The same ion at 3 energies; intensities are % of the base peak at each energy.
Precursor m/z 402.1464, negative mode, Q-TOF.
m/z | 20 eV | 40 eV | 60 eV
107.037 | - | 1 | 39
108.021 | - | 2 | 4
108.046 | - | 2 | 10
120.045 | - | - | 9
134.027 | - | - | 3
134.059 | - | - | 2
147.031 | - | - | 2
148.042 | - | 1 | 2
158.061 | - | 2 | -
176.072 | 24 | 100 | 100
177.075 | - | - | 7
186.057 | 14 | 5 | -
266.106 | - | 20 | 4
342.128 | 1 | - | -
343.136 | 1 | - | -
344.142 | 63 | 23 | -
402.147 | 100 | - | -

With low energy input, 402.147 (C23H20N3O4-) is the prominent product ion; with high energy input, 176.072 (C10H10NO2-) is.
Precursor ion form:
[M-H]-
What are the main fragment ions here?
344.142 C21H18N3O2-, 266.106 C16H14N2O2-, 186.057 C11H8NO2-, 176.072 C10H10NO2-, 107.037 C6H5NO-
MolecularFormula:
C23H21N3O4
Deduced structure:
O=C(COc1ccc(N2CCCC2=O)cc1)Nc1ccc(Oc2ccncc2)cc1
Name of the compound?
2-[4-(2-oxopyrrolidin-1-yl)phenoxy]-N-[4-(pyridin-4-yloxy)phenyl]acetamide
